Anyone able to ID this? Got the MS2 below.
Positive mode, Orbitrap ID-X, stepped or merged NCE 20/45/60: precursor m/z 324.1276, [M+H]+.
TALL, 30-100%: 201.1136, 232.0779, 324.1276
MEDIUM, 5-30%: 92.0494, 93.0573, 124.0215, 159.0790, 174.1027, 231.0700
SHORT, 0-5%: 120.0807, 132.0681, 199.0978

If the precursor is [M+H]+, then M = 324.1276 - 1.0073 = 323.1203 Da.
Q: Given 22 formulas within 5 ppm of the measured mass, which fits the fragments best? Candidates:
C9H18F5N5S 0.0 ppm, 77%
C13H22FNO5S +0.2 ppm, 66%
C17H17N5S -0.4 ppm, 100%
C14H18FN5OS -4.0 ppm, 100%
C8H17F4N5O4 -4.2 ppm, 74%
Candidate C17H17N5S preferred (-0.4 ppm, RDBE 12); candidates such as C14H18FN5OS achieve the same coverage only with more heteroatom kinds.
Sub-formulas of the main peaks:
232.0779 C11H12N4S+, loss of C6H6N
231.0700 C11H11N4S+, loss of C6H7N
201.1136 C11H13N4+, loss of C6H5NS
199.0978 C11H11N4+, loss of C6H7NS
124.0215 C6H6NS+, loss of C11H12N4
93.0573 C6H7N+, loss of C11H11N4S
92.0494 C6H6N+, loss of C11H12N4S
Likely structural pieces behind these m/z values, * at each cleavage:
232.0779 *Sc1nnc2n1CCN2c1ccc(C)cc1
231.0700 *Sc1nnc2n1CCN2c1ccc(C)cc1
201.1136 *c1nnc2n1CCN2c1ccc(C)cc1
199.0978 *c1nnc2n1CCN2c1ccc(C)cc1
The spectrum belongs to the C17H17N5S compound Cc1ccc(N2CCn3c(SCc4ccccn4)nnc32)cc1.
